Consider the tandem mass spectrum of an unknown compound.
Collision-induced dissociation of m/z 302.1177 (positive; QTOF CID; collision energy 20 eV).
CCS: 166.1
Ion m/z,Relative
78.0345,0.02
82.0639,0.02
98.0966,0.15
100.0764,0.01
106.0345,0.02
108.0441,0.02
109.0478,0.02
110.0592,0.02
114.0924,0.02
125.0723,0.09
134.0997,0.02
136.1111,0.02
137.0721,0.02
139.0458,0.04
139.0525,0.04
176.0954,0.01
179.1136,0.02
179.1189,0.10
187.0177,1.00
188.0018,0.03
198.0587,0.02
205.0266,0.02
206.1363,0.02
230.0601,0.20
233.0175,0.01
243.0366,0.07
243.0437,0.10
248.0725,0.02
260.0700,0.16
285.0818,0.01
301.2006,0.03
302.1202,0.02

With [M+H]+ as the ion type, we get M = 302.1177 - 1.0073 = 301.1104.
41 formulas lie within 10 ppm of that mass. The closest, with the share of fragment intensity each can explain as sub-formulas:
C12H19N3O4S +2.6 ppm, 93%
C13H12FN7O +5.6 ppm, 86%
C9H17F2N3O6 +6.2 ppm, 89%
C13H20NO5P +8.3 ppm, 87%
C11H22F2NO2PS +9.1 ppm, 88%
Peak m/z 285.0818 is consistent with C11H15N3O4S+, a subformula of C12H19N3O4S but not of C9H17F2N3O6.
We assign C12H19N3O4S, which fits the MS/MS peaks best (+2.6 ppm; RDBE = 5).
The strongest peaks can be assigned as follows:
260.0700 C9H14N3O4S+, loss of C3H6
243.0437 C9H11N2O4S+, loss of C3H9N
230.0601 C8H12N3O3S+, loss of C4H8O
187.0177 C6H7N2O3S+, loss of C6H13NO
98.0966 C6H12N+, loss of C6H8N2O4S
Substructures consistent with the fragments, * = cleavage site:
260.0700 *C(*)N(CCO)S(=O)(=O)c1cc(C(N)=O)n(C)c1
230.0601 *CCN(*)S(=O)(=O)c1cc(C(N)=O)n(C)c1
187.0177 *S(=O)(=O)c1cc(C(N)=O)n(C)c1
98.0966 *CCN(*)C1CCC1
Confirmed: O=S(=O)(c1cc(C(N)=O)n(C)c1)N(CCO)C1CCC1 (C12H19N3O4S).
